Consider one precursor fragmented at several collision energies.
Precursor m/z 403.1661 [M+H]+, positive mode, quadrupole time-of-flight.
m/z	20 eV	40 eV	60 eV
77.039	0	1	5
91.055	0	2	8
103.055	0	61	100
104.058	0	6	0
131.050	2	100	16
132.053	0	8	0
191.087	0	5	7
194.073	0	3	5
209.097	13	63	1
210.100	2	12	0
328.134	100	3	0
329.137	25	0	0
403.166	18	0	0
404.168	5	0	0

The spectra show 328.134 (C22H18NO2+) as the strongest signal at low energy, with 103.055 (C8H7+) taking its place at high energy.
{"formula": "C24H22N2O4", "smiles": "O=C(O)CNC(=O)c1ccc(NC(=O)c2ccccc2CCc2ccccc2)cc1"}
